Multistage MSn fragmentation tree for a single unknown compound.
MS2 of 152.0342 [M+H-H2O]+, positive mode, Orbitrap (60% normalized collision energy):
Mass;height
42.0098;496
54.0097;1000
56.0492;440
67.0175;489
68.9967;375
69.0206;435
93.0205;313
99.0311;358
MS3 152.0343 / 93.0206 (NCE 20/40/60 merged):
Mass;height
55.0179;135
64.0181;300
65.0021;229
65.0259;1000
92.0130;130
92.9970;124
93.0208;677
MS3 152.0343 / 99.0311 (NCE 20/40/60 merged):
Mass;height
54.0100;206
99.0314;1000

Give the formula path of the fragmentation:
C7H6NO3+, minus C2H3O2 gives C5H3NO+
1. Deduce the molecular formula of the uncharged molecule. C7H7NO4
2. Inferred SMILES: COc1cc[nH]c(=O)c1C(=O)O
